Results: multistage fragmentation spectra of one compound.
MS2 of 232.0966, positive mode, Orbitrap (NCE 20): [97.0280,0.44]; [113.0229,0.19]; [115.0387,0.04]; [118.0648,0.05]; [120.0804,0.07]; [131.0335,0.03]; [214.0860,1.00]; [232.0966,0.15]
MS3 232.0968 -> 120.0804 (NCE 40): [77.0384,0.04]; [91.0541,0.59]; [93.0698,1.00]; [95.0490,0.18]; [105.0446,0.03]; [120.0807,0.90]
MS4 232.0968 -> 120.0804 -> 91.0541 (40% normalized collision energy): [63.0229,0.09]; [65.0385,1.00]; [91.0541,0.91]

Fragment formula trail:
C13H14NO3+ -(C5H4O3)-> C8H10N+ -(CH3N)-> C7H7+
adduct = [M+H]+
formula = C13H13NO3
smiles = O=C(O)C1(C(=O)N2Cc3ccccc3C2)CC1
